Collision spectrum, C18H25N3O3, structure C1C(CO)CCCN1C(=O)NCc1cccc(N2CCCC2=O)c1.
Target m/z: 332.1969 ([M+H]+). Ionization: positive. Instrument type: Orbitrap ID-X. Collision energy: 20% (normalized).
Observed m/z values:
mz,intensity
98.096,39
116.107,999
142.086,143
174.091,355
191.118,426
192.102,185
314.186,44
332.197,107
